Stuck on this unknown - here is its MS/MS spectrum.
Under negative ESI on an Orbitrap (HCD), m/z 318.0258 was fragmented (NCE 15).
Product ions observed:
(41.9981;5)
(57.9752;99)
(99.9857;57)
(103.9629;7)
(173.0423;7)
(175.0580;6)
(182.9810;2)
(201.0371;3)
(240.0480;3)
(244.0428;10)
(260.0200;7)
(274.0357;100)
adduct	[M-H]-
neutral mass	319.0337
fragments	274.0357 C14H12NOS2-; 260.0200 C13H10NOS2-; 244.0428 C13H10NO2S-; 175.0580 C11H11S-; 173.0423 C11H9S-; 103.9629 C2H2NS2-; 99.9857 C3H2NOS-; 57.9752 CNS-
diagnostic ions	41.9981 = cyanate
formula	C15H13NO3S2
smiles	C(=O)(O)CN1C(=O)C(=CC(C)=Cc2ccccc2)SC1=S
name	Epalrestate
